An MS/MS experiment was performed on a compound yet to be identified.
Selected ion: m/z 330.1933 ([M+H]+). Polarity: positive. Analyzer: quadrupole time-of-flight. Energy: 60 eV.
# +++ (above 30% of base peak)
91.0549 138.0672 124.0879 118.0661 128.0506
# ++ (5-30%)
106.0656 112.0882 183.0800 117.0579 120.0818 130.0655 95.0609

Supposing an [M+H]+ ion, M works out to 330.1933 - 1.0073 = 329.1860 Da.
How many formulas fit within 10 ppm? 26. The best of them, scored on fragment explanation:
C14H24FN5O3 -0.9 ppm, 86%
C15H28N3O3P -2.4 ppm, 86%
C17H23N5O2 +2.6 ppm, 100%
C12H24ClN9 +5.2 ppm, 86%
Formula C17H23N5O2 matches the most product ion signal (+2.6 ppm, 9 rings plus double bonds).
Interpretation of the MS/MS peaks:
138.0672 C6H8N3O+, loss of C11H16N2O
128.0506 C9H6N+, loss of C8H18N4O2
124.0879 C6H10N3+, loss of C11H14N2O2
118.0661 C8H8N+, loss of C9H16N4O2
91.0549 C7H7+, loss of C10H17N5O2; benzyl/tropylium
Likely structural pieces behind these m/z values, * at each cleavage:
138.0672 *C(=O)Nc1cc(C)nn1C
91.0549 *Cc1ccccc1*
Best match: c1ccc(CN(C)C(C)=O)c(NCC(=O)Nc2cc(C)nn2C)c1 [C17H23N5O2]
